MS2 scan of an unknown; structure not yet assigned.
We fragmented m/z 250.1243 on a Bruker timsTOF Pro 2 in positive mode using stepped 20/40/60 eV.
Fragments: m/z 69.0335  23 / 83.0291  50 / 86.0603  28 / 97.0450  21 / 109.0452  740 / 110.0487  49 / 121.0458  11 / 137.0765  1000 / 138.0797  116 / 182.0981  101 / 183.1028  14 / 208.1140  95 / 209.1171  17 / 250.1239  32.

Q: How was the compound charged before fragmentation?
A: [M+H-CH3OH]+
Q: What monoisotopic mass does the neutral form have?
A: 281.1427
Q: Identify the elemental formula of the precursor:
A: C14H17FNO2+
Q: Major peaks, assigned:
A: 208.1140 C12H15FNO+, 182.0981 C10H13FNO+, 137.0765 C9H10F+, 109.0452 C7H6F+
Q: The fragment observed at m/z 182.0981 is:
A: C10H13FNO+
Q: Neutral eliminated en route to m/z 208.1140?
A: C2H2O
Q: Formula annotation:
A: C15H20FNO3
Q: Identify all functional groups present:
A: ester, amide, methoxy, benzene ring, aryl fluoride
Q: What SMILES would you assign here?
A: COC(=O)CC(C)NC(=O)C(C)(C)c1ccc(F)cc1
